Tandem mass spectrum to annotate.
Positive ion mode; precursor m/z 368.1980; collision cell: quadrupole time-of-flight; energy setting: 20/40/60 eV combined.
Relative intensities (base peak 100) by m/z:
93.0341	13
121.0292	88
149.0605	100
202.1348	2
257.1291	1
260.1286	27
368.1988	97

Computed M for [M+H]+: 368.1980 - 1.0073 = 367.1907
The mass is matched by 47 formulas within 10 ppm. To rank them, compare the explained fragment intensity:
C18H26FN3O4 0.0 ppm, 100%
C14H25N9OS +1.2 ppm, 100%
C21H25N3O3 +3.1 ppm, 100%
Coverage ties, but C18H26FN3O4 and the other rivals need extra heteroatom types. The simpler C21H25N3O3 is right (+3.1 ppm; RDBE 11).
Candidate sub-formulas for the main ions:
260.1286 C15H18NO3+, loss of C6H8N2
149.0605 C9H9O2+, loss of C12H17N3O
121.0292 C7H5O2+, loss of C14H21N3O
93.0341 C6H5O+, loss of C15H21N3O2
These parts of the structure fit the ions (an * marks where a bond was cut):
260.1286 *C(=O)C1CCCN(C(=O)c2ccc(OCC)cc2)C1
149.0605 *C(=O)c1ccc(OCC)cc1
121.0292 *Oc1ccc(C(*)=O)cc1
93.0341 *Oc1ccc(*)cc1
Correct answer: CCOc1ccc(C(=O)N2CCCC(C(=O)Nc3cccc(C)n3)C2)cc1 with formula C21H25N3O3
